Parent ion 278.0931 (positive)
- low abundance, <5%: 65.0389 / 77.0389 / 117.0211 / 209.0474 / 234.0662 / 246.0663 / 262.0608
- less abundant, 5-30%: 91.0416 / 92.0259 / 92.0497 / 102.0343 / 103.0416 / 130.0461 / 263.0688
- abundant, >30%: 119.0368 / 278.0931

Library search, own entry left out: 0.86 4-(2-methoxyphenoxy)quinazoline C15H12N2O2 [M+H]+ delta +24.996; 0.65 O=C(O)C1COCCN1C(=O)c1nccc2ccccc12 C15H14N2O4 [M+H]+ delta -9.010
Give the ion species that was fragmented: [M+H]+
Which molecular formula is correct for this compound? C16H11N3O2
Main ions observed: 263.0688 C15H9N3O2+, 119.0368 C7H5NO+, 103.0416 C7H5N+, 102.0343 C7H4N+, 92.0497 C6H6N+
Characteristic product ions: 77.0389 = phenyl
Give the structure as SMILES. COc1cc(C#N)ccc1Oc1ncnc2ccccc12
Record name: 3-methoxy-4-(quinazolin-4-yloxy)benzonitrile
MS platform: Bruker timsTOF Pro 2
Energy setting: 20/40/60 eV combined
Collision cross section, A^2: 167.9
